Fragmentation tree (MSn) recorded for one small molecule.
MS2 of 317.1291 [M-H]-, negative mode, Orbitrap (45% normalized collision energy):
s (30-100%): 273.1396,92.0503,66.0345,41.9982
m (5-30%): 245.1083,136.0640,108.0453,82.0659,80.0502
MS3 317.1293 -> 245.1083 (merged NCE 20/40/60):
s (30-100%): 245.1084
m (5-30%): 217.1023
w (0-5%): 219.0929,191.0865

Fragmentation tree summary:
C20H17N2O2- -(C3H4O2)-> C17H13N2-
{"formula": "C20H18N2O2", "smiles": "O=C(Nc1onc2c1CCCC2)c1ccc(-c2ccccc2)cc1"}
